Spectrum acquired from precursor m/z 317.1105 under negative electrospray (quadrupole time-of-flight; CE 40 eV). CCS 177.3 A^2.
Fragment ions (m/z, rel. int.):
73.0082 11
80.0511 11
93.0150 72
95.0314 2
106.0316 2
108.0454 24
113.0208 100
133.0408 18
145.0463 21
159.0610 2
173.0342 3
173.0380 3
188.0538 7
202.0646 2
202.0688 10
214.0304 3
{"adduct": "[M-H]-", "formula": "C17H16F2N2O2", "smiles": "Cn1ccc(C(=O)NC(c2cc(F)ccc2F)C2CC2)cc1=O"}
